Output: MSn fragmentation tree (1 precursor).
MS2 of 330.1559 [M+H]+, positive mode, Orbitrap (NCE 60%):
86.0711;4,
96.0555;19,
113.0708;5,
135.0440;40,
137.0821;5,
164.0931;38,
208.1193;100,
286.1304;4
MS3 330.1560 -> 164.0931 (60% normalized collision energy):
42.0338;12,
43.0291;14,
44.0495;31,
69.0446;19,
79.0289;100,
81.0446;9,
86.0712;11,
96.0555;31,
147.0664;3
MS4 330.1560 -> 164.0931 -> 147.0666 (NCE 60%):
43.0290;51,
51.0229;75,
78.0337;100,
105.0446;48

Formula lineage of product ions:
C16H20N5O3+ -(C9H10O3)-> C7H10N5+ -(H3N)-> C7H7N4+
1. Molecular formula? C16H19N5O3
2. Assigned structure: Nc1nc(N2CCOCC2)nc(N)c1Cc1ccc2c(c1)OCO2
